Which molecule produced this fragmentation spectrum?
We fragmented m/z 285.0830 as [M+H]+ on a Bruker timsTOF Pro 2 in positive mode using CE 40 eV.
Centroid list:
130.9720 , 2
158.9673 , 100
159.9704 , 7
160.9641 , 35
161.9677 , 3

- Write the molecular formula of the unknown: C13H17ClN2OS
- Substructure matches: amide; secondary amine; piperidine; pyrrolidine; thiophene; aryl chloride
- Inferred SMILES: Cc1csc(C(=O)N2CCCC3CNCC32)c1Cl
